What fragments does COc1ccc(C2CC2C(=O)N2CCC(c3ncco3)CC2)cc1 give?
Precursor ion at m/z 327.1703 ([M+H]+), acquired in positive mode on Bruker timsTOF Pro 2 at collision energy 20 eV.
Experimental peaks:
147.0812:11 151.0875:7 153.1030:51 157.0652:2 160.0527:12 175.0760:100 179.0821:5 327.1710:41
